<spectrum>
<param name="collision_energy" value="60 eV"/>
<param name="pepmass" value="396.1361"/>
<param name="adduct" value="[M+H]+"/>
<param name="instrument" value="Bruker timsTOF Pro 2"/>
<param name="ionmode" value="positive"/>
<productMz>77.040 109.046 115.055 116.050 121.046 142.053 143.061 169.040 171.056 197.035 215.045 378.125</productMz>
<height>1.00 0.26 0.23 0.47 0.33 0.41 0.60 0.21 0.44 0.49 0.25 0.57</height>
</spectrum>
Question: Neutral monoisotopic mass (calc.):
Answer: 395.1281
Question: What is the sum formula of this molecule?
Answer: C21H18FN3O4
Question: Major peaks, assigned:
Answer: 378.125 C21H17FN3O3+; 215.045 C11H7N2O3+; 197.035 C11H5N2O2+; 143.061 C9H7N2+; 121.046 C8H6F+; 116.050 C8H6N+; 109.046 C7H6F+
Question: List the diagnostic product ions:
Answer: 109.046 = fluorobenzyl
Question: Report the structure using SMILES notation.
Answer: C1CN(C(=O)c2cc(C(=O)O)nn2-c2ccccc2)CC(c2cccc(F)c2)O1
Question: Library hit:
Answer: 5-[2-(3-fluorophenyl)morpholine-4-carbonyl]-1-phenyl-1H-pyrazole-3-carboxylic acid
